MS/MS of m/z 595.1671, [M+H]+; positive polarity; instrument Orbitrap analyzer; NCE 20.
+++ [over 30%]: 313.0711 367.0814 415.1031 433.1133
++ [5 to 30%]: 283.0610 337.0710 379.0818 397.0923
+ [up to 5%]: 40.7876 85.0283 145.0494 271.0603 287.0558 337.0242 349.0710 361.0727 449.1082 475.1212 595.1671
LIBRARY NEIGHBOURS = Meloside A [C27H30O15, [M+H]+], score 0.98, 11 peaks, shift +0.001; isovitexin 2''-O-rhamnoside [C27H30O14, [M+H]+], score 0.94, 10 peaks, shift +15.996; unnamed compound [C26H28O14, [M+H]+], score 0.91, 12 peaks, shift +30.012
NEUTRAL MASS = 594.1585
CANDIDATE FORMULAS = C29H22N8O7 (-2.2 ppm), C27H30O15 (+2.3 ppm), C19H36F5N2O7PS2 (-4.0 ppm), C21H30F3N8O3PS2 (+4.4 ppm); 444 CHNOPSFCl formulas within 5 ppm
FORMULA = C27H30O15
RDBE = 13
CLASS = Phenylpropanoids and polyketides > Flavonoids > Flavonoid glycosides
NP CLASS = Shikimates and Phenylpropanoids > Flavonoids > Flavones
SMILES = O=c1cc(-c2ccc(O)cc2)oc2c(C3OC(CO)C(O)C(O)C3OC3OC(CO)C(O)C(O)C3O)c(O)cc(O)c12
